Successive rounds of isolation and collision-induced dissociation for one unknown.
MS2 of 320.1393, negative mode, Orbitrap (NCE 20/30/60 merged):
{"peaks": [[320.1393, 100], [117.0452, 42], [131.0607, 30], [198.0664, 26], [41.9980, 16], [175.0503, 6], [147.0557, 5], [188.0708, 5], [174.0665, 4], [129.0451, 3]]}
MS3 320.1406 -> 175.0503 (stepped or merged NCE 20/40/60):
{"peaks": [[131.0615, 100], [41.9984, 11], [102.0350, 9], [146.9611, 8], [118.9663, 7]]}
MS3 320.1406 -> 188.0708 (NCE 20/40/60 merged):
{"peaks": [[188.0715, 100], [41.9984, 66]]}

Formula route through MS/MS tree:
C19H18N3O2- -(C8H8N2)-> C11H10NO2-
Question: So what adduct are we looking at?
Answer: [M-H]-
Question: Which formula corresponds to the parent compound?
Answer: C19H19N3O2
Question: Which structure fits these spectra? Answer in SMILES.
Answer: O=C(Cn1cnc2ccccc21)NCC1Cc2ccccc2CO1
